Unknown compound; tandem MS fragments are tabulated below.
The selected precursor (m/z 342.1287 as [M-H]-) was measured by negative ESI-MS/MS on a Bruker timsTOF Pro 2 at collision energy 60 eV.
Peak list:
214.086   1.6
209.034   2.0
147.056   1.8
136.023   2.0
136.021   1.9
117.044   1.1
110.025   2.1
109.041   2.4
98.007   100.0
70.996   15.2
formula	C18H21N3O2S
smiles	Cc1ccc(CN2CC(C(=O)NCc3nc(C)cs3)CC2=O)cc1
